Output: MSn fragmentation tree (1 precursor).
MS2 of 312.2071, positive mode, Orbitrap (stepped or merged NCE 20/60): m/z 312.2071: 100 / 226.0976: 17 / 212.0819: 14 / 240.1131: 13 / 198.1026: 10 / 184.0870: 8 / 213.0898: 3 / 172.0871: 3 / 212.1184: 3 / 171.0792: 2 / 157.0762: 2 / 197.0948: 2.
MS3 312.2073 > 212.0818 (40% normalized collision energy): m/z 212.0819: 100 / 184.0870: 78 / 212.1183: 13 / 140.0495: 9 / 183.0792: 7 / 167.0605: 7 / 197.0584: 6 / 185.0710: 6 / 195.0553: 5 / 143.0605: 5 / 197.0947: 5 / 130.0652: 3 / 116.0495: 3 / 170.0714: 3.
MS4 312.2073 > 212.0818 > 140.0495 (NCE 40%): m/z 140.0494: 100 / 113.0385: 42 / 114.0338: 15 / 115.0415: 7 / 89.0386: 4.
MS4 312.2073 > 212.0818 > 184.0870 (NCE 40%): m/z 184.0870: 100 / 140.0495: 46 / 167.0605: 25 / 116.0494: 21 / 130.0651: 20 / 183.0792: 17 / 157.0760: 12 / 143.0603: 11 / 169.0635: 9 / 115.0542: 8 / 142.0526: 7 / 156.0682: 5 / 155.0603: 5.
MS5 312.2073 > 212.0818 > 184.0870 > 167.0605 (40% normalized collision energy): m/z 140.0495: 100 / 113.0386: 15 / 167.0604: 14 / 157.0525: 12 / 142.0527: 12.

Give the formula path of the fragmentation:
C19H26N3O+ -(C7H16)-> C12H10N3O+ -(CO)-> C11H10N3+ -(H3N)-> C11H7N2+
{"adduct": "[M+H]+", "formula": "C19H25N3O", "class": "Organoheterocyclic compounds > Pyridines and derivatives > 3-pyridinecarbonitriles", "smiles": "CCCCCc1nc(N)c(C#N)c(-c2ccco2)c1CCCC"}
